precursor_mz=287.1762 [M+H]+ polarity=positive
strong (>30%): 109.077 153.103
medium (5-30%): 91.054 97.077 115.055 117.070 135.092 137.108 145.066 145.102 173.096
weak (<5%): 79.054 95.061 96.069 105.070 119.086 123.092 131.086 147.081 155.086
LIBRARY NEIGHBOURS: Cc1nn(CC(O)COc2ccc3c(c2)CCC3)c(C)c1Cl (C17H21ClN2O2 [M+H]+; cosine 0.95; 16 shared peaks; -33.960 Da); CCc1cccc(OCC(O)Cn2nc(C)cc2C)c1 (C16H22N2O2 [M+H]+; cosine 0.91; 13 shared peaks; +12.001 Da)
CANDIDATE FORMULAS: C17H22N2O2 (+2.8 ppm), C7H20F2N8O2 (+4.2 ppm), C14H26ClF3 (+4.9 ppm), C12H20F2N6 (-9.9 ppm); 17 CHNOPSFCl formulas within 10 ppm
FORMULA: C17H22N2O2
SMILES: C(O)(COc1ccc2c(c1)CCC2)Cn1nc(C)cc1C
NAME: 1-(2,3-dihydro-1H-inden-5-yloxy)-3-(3,5-dimethyl-1H-pyrazol-1-yl)propan-2-ol
INSTRUMENT: Bruker timsTOF Pro 2
COLLISION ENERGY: 40 eV
CCS: 171.7
